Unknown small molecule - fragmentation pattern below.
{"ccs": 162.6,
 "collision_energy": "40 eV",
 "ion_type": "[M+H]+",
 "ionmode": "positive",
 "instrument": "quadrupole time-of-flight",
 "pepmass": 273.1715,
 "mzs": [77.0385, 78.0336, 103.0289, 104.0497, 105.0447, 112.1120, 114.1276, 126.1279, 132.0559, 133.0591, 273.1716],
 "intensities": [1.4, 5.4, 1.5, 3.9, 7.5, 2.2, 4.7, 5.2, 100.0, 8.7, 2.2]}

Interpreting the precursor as [M+H]+ gives M = 273.1715 - 1.0073, i.e. 272.1642 Da.
Neutral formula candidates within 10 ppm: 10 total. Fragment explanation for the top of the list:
C15H20N4O +1.9 ppm, 94%
C12H21FN4O2 -2.3 ppm, 13%
C13H25N2O2P -4.2 ppm, 13%
C8H17FN10 +7.5 ppm, 22%
Fragment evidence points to C15H20N4O; deviation +1.9 ppm, 8 rings plus double bonds.
Explained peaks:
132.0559 C7H6N3+, loss of C8H15NO
126.1279 C8H16N+, loss of C7H5N3O
114.1276 C7H16N+, loss of C8H5N3O
78.0336 C5H4N+, loss of C10H17N3O
The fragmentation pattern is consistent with O=C(Cn1ncc2cccnc21)N1CCCCCCC1, formula C15H20N4O.
